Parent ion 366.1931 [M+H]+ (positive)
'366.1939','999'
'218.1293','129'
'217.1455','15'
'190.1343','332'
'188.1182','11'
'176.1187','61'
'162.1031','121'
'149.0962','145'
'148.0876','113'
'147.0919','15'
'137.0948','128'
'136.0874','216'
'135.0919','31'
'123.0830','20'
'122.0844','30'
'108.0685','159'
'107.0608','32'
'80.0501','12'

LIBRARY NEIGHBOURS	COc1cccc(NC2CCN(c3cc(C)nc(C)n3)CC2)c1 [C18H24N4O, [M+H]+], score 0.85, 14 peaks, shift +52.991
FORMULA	C20H23N5O2
FRAGMENTS	218.1293 C12H16N3O+, 190.1343 C11H16N3+, 176.1187 C10H14N3+, 162.1031 C9H12N3+, 148.0876 C8H10N3+, 136.0874 C7H10N3+, 108.0685 C6H8N2+, 107.0608 C6H7N2+
RDBE	12
SMILES	COc1ccccc1-c1noc(C2CCN(c3cc(C)nc(C)n3)CC2)n1
INSTRUMENT	Bruker timsTOF Pro 2
COLLISION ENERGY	stepped 20/40/60 eV
CCS	177.8
